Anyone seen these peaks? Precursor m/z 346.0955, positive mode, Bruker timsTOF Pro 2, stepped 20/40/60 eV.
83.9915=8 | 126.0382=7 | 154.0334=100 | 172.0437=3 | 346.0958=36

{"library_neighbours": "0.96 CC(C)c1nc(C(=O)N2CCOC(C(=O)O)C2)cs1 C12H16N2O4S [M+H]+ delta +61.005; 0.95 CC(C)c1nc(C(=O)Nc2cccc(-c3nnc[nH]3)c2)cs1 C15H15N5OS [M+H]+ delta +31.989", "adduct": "[M+H]+", "formula": "C13H14F3N5OS", "precursor_ion": "C13H15F3N5OS+", "rdbe": "8", "name": "2-(propan-2-yl)-4-[3-(trifluoromethyl)-5H,6H,7H,8H-[1,2,4]triazolo[4,3-a]pyrazine-7-carbonyl]-1,3-thiazole", "smiles": "CC(C)c1nc(C(=O)N2CCn3c(nnc3C(F)(F)F)C2)cs1"}
